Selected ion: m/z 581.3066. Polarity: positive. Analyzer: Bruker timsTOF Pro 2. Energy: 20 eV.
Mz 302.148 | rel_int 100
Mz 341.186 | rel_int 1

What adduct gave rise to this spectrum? [2M+Na]+
From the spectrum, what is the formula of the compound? C14H21N3O3
Key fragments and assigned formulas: 302.148 C14H21N3NaO3+
Compute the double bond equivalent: 6
